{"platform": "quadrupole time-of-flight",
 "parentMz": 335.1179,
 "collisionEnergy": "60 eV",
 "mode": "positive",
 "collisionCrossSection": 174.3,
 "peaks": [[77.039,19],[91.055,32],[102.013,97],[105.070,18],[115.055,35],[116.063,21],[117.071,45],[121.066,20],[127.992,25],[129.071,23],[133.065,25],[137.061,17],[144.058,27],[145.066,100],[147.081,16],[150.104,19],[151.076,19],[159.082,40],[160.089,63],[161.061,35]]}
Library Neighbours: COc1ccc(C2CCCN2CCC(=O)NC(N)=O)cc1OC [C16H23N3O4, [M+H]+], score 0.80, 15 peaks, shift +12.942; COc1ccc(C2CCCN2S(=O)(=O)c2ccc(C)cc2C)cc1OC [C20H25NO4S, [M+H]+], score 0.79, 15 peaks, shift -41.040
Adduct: [M+H]+
Formula: C15H18N4O3S
Diagnostic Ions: 91.055 = benzyl/tropylium
Smiles: n1csc(NC(=O)N2CCCC2c2ccc(OC)c(OC)c2)n1
